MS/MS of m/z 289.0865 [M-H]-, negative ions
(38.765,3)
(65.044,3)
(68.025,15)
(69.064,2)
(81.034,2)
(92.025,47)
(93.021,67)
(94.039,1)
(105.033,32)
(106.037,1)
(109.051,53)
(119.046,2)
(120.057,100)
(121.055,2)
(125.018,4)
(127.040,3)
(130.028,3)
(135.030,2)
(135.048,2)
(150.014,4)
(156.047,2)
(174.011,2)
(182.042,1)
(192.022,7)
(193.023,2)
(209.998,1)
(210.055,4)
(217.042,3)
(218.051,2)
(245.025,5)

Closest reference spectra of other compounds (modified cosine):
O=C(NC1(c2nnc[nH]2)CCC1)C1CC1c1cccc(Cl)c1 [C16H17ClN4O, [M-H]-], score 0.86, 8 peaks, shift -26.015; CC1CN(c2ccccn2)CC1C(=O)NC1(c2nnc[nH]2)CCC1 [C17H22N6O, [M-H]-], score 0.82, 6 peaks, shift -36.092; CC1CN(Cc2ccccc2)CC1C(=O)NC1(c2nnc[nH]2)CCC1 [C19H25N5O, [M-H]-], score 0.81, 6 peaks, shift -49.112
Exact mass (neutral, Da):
290.0934
Formulas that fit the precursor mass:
C14H15ClN4O (+1.2 ppm), C13H15N4O2P (+1.8 ppm), C12H11FN6O2 (+3.5 ppm), C9H15ClF4N4 (+5.7 ppm), C17H13F3O (+6.6 ppm); 49 CHNOPSFCl formulas within 10 ppm
Best-fit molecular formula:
C14H15ClN4O
What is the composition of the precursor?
C14H14ClN4O-
Which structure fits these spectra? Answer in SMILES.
Cc1cc(Cl)ccc1C(=O)NC1(c2nnc[nH]2)CCC1
Instrument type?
Bruker timsTOF Pro 2
Collision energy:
60 eV
CCS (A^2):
170.3
